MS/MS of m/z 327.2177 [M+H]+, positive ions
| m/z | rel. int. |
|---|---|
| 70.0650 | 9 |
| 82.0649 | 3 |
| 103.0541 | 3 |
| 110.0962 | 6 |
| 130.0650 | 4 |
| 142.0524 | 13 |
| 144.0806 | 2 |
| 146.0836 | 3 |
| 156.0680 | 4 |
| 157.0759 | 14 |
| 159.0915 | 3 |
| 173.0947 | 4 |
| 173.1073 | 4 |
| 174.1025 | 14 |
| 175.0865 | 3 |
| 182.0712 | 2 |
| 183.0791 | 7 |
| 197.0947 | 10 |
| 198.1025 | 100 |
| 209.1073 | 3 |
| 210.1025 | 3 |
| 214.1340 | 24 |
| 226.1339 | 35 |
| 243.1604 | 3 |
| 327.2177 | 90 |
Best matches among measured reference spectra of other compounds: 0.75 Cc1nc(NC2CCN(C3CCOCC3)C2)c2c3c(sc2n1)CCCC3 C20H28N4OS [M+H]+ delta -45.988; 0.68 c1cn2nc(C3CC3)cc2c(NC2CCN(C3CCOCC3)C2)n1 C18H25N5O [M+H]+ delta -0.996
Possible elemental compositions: C19H34S2 (+0.7 ppm), C19H26N4O (-0.7 ppm), C11H30N6O3S (+1.3 ppm), C14H26F4N4 (+3.3 ppm), C16H27FN4O2 (-4.2 ppm); 11 CHNOPSFCl formulas within 5 ppm
Empirical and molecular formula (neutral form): C19H26N4O
Report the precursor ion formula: C19H27N4O+
Substructure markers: 70.0650 = pyrrolinium (proline/pyrrolidine immonium)
Connectivity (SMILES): Cc1cc(C)c2ccc(NC3CCN(C4CCOCC4)C3)nc2n1
Structure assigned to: 5,7-dimethyl-N-[1-(oxan-4-yl)pyrrolidin-3-yl]-1,8-naphthyridin-2-amine
Which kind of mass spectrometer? Orbitrap ID-X, MSn scans merged into one pseudo-MS2
CE: merged NCE 20/40/60
